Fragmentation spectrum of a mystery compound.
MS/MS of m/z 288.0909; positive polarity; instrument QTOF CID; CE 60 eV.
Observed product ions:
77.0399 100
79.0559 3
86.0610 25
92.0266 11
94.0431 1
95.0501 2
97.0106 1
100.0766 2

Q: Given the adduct [M+H]+, what is the neutral mass? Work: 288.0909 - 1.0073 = 287.0836 Da.
formula_candidates=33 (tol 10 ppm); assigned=C12H17NO5S; error=+3.1 ppm; rdbe=5
Can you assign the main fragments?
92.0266 C6H4O+, loss of C6H14NO4S
86.0610 C4H8NO+, loss of C8H10O4S
77.0399 C6H5+, loss of C6H13NO5S; phenyl
Suggested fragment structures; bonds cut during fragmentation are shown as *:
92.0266 *Oc1ccccc1*
86.0610 *C1COCCN1*
77.0399 *c1ccccc1*
Structure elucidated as COc1ccccc1S(=O)(=O)N1CCOCC1CO; its formula is C12H17NO5S.
